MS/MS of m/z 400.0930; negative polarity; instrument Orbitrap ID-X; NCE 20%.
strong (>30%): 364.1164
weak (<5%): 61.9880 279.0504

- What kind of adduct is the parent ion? [M+Cl]-
- Give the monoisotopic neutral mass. 365.1239
- Elemental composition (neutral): C19H18F3NO3
- MS2 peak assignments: 364.1164 C19H17F3NO3-
- Structure, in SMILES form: O=C(Nc1ccc(OCC2CCCO2)cc1)c1cccc(C(F)(F)F)c1
